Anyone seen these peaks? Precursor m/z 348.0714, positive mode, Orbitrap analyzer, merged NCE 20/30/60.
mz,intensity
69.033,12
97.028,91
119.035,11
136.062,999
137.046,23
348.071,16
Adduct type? [M+H]+. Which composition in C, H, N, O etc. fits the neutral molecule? C10H14N5O7P. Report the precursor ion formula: C10H15N5O7P+. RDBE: 7. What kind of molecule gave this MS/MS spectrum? Nucleosides, nucleotides, and analogues > Purine nucleotides > Purine ribonucleotides. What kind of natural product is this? Carbohydrates / Nucleosides / Purine nucleos(t)ides. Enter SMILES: Nc1ncnc2c1ncn2C1OC(COP(=O)(O)O)C(O)C1O. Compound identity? 5'-adenylic acid. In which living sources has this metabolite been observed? Homo sapiens, Caenorhabditis elegans and others.
